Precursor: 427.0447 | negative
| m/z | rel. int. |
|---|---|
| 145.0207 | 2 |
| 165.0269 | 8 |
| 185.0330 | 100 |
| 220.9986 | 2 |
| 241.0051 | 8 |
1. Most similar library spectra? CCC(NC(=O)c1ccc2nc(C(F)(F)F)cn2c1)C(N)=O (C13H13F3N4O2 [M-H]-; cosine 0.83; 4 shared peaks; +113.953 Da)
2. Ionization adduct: [M-H]-
3. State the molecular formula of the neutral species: C18H10F6N4S
4. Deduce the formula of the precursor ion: C18H9F6N4S-
5. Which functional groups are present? aniline nitrogen, benzene ring, pyridine, imidazole, thiazole, trifluoromethyl
6. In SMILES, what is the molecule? FC(F)(F)c1ccc(Nc2nc(-c3c(C(F)(F)F)nc4ccccn34)cs2)cc1
7. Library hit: Antitumor Compound 1
8. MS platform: Orbitrap ID-X
9. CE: 60% (normalized)
